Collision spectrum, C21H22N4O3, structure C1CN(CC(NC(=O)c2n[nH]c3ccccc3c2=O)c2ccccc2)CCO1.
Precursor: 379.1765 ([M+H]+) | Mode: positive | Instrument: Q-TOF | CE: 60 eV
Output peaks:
90.0353 22
91.0550 52 C7H7+
103.0549 66 C8H7+
105.0707 71 C8H9+
117.0453 21 C7H5N2+
117.0657 40
120.0817 24 C8H10N+
130.0668 28 C9H8N+
144.0816 27 C10H10N+
145.0402 100 C8H5N2O+
172.0514 98 C9H6N3O+
190.1238 77 C12H16NO+
Ion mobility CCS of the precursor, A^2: 193.8
